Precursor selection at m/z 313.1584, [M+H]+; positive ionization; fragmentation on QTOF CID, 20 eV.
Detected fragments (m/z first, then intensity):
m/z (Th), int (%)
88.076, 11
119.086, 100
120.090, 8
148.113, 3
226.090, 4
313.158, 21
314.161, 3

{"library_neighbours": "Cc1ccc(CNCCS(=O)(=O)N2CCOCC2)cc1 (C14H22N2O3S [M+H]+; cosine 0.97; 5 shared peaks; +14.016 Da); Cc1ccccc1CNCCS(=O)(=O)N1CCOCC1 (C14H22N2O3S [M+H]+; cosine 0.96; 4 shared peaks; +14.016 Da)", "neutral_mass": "312.1508", "candidate_formulas": "C15H24N2O3S (+1.2 ppm), C14H27Cl2FN2 (-7.7 ppm), C11H20N8OS (+9.8 ppm); 36 CHNOPSFCl formulas within 10 ppm", "formula": "C15H24N2O3S", "precursor_ion": "C15H25N2O3S+", "groups": "secondary amine; sulfonamide; benzene ring; morpholine", "smiles": "Cc1cc(C)cc(CNCCS(=O)(=O)N2CCOCC2)c1"}
